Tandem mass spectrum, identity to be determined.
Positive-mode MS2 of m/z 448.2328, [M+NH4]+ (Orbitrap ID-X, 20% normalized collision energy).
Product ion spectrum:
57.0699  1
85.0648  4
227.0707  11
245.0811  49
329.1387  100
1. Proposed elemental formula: C24H30O7
2. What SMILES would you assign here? CC(C)CC(=O)OC1c2c(ccc3ccc(=O)oc23)OC(C)(C)C1OC(=O)CC(C)C
